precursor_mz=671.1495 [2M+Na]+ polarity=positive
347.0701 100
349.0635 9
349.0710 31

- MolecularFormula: C14H17ClN4OS
- What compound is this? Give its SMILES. C(NC(=O)C(C)Sc1nncn1CC)c1ccc(Cl)cc1
- MS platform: Bruker timsTOF Pro 2
- CE: 20/40/60 eV combined
- CCS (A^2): 243.3
